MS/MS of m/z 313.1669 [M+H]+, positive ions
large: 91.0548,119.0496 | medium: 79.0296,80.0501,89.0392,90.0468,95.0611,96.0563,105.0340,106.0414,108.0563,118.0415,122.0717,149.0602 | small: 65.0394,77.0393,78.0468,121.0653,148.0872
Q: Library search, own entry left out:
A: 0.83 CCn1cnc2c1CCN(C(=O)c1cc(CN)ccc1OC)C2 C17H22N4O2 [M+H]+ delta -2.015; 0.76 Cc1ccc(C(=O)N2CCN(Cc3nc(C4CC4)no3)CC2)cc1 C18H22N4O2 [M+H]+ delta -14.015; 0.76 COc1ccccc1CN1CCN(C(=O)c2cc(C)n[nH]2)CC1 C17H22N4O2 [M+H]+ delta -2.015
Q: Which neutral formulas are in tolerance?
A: C14H29FO2S2 (+1.0 ppm), C9H22ClFN8O (+2.3 ppm), C17H20N4O2 (+3.2 ppm), C17H28OS2 (+4.7 ppm); 31 CHNOPSFCl formulas within 10 ppm
Q: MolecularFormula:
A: C17H20N4O2
Q: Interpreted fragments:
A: 149.0602 C9H9O2+, 119.0496 C8H7O+, 91.0548 C7H7+
Q: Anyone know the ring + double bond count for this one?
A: 10
Q: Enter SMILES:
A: COC(=O)c1cccc(CN2CCN(c3ncccn3)CC2)c1
Q: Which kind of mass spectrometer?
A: Bruker timsTOF Pro 2
Q: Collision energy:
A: 60 eV
Q: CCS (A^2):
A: 180.5
